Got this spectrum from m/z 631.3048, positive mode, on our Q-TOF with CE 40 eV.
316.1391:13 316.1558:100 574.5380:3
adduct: [2M+H]+
neutral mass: 315.1495
formula: C16H18FN5O
